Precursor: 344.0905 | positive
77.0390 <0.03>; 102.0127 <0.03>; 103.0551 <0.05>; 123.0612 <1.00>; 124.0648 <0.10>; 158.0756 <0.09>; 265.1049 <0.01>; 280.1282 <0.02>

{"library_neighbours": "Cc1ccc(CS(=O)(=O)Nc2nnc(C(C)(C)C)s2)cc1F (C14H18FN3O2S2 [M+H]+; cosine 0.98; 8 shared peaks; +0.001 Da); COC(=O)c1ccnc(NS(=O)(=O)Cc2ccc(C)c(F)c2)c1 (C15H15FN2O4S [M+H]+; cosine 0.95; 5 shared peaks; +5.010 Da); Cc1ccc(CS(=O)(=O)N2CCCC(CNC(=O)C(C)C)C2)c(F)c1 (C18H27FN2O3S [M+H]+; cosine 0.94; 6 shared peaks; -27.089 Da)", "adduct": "[M+H]+", "formula": "C14H18FN3O2S2", "smiles": "s1c(NS(=O)(=O)Cc2ccc(C)cc2F)nnc1C(C)(C)C", "name": "N-(5-tert-butyl-1,3,4-thiadiazol-2-yl)-1-(2-fluoro-4-methylphenyl)methanesulfonamide", "instrument": "Bruker timsTOF Pro 2", "collision_energy": "40 eV", "ccs": "171.8"}
